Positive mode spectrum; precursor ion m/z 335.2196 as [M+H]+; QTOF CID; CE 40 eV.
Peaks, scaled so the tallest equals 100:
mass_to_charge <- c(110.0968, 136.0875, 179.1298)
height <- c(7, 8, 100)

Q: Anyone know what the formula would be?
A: C16H26N6O2
Q: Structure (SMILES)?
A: O=C(CN1CCCC(Cn2cncn2)C1)NC1CCCCNC1=O
